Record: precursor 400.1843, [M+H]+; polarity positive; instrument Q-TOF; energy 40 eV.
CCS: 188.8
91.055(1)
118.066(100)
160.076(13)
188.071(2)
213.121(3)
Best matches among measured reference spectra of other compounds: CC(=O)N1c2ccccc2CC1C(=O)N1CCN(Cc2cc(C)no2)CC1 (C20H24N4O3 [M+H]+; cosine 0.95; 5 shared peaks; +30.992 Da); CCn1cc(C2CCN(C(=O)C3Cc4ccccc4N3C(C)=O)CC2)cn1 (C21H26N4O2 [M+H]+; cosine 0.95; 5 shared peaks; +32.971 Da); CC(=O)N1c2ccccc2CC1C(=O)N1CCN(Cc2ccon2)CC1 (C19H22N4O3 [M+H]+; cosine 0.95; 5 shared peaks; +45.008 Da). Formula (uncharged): C22H23F2N3O2. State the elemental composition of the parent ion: C22H24F2N3O2+. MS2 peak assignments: 160.076 C10H10NO+, 118.066 C8H8N+. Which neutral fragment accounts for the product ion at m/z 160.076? C12H14F2N2O. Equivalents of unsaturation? 12. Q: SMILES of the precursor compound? CC(=O)N1c2ccccc2CC1C(=O)N1CCCN(c2ccc(F)c(F)c2)CC1.
